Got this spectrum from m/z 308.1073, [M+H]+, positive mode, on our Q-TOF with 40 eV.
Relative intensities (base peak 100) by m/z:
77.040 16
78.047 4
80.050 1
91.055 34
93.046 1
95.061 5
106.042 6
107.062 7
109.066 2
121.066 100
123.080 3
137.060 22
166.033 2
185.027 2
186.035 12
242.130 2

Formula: C14H17N3O3S
Smiles: c1(OC)ccc(S(=O)(=O)NCc2nccc(C)n2)c(C)c1
Name: 4-methoxy-2-methyl-N-[(4-methylpyrimidin-2-yl)methyl]benzene-1-sulfonamide
